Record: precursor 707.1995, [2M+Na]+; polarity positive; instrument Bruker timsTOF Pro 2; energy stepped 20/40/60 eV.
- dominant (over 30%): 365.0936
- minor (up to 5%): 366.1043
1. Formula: C15H19FN2O4S
2. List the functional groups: amide; sulfone; benzene ring; aryl fluoride
3. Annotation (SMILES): CC(NC(=O)Cc1ccccc1F)C(=O)N1CCS(=O)(=O)CC1
4. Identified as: N-[1-(1,1-dioxo-1lambda6-thiomorpholin-4-yl)-1-oxopropan-2-yl]-2-(2-fluorophenyl)acetamide
